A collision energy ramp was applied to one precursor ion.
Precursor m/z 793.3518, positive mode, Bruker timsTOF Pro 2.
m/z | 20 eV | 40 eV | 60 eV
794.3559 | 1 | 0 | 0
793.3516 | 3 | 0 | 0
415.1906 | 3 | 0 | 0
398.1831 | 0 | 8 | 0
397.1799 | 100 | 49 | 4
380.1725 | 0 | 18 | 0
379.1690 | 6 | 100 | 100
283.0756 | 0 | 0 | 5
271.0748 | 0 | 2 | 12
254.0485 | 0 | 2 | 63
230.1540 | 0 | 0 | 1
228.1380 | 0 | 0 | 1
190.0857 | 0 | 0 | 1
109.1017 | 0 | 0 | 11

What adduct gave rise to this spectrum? [2M+H]+
What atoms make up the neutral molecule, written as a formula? C19H28N2O5S
Write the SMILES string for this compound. CCCC1(O)CCN(C(=O)c2ccc(S(=O)(=O)CC(=O)N(C)C)cc2)CC1
